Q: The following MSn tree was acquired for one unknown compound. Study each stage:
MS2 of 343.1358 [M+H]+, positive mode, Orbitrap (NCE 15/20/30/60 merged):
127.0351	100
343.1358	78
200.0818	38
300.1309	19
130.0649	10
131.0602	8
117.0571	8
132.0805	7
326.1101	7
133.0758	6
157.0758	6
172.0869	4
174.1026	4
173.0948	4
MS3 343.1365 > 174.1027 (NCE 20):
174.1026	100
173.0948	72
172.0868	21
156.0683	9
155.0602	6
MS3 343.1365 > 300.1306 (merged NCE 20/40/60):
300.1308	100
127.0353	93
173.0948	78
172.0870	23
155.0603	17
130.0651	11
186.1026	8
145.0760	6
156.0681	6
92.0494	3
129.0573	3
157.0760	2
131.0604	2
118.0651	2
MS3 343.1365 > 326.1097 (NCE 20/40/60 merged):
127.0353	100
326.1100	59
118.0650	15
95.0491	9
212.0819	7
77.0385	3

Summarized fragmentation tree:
C18H17F2N4O+ -(C8H5F2NO)-> C10H12N3+
C18H17F2N4O+ -(CHNO)-> C17H16F2N3+
C18H17F2N4O+ -(H3N)-> C18H14F2N3O+
1. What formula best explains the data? C18H16F2N4O
2. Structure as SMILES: Cc1cc(NC(=O)NCc2ccc(F)c(F)c2)nn1-c1ccccc1
